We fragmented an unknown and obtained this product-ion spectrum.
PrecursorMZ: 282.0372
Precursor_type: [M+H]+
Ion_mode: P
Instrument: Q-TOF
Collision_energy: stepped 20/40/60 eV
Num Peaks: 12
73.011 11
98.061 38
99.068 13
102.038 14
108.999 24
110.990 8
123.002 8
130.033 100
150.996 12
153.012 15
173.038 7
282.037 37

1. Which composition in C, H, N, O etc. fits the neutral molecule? C11H11N3O2S2
2. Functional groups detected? lactam; thioether; thiophene
3. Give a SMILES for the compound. CN1CCC(Sc2nnc(-c3cccs3)o2)C1=O
